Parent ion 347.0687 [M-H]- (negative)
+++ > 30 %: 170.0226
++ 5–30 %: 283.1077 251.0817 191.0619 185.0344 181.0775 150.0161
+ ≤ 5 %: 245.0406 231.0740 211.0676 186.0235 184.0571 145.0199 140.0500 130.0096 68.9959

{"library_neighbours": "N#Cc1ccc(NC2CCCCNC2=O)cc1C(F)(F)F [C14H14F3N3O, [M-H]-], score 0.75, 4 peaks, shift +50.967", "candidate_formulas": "C14H15F3N2O3S (+1.2 ppm), C10H19Cl2FN4O4 (-2.2 ppm), C10H22FN2O4PS2 (+4.9 ppm), C13H17FN2O6S (-9.1 ppm); 116 CHNOPSFCl formulas within 10 ppm", "formula": "C14H15F3N2O3S", "fragments": "170.0226 C8H3F3N-; 150.0161 C8H2F2N-", "smiles": "COC1CCC(NS(=O)(=O)c2ccc(C(F)(F)F)c(C#N)c2)C1", "instrument": "Bruker timsTOF Pro 2", "collision_energy": "40 eV", "ccs": "170.9"}
